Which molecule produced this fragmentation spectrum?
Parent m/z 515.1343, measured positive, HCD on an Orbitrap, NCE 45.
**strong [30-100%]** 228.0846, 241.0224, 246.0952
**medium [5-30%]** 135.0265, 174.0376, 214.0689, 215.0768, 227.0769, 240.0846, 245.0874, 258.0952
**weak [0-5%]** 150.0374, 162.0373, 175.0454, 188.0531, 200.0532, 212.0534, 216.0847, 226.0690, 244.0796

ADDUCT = [M+H]+
FORMULA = C25H21F3N4O3S
SMILES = O=C(NCC1(c2nc(-c3ccccc3)cs2)CCOCC1)c1cccc(-c2noc(C(F)(F)F)n2)c1
